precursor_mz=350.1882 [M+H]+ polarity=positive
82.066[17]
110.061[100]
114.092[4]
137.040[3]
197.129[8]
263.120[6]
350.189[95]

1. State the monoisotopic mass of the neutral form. 349.1802
2. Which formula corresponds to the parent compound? C18H24FN3O3
3. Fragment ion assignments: 263.120 C14H16FN2O2+, 197.129 C10H17N2O2+, 82.066 C5H8N+
4. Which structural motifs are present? amide; lactam; tertiary amine; benzene ring; morpholine; aryl fluoride
5. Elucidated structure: Cc1cc(C(=O)NC2CC(=O)N(CCN3CCOCC3)C2)ccc1F
6. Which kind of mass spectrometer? Bruker timsTOF Pro 2
7. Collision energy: stepped 20/40/60 eV
8. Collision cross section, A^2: 181.9
